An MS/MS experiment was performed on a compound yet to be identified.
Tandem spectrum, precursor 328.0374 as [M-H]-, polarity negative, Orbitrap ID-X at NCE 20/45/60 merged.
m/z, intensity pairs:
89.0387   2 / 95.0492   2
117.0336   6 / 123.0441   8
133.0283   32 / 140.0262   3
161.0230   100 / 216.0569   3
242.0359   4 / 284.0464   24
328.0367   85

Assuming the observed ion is [M-H]-, M is 328.0374 + 1.0073 = 329.0447 Da.
Taking C17H12ClNO4 from the 42 candidates at 5 ppm (-2.5 ppm error, RDBE 12).
With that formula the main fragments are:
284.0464 C16H11ClNO2-, loss of CO2
161.0230 C9H5O3-, loss of C8H6ClNO
133.0283 C8H5O2-, loss of C9H6ClNO2
117.0336 C8H5O-, loss of C9H6ClNO3
The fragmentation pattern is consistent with Cc1ccc(Cl)cc1NC(=O)c1cc2ccc(O)cc2oc1=O, formula C17H12ClNO4.
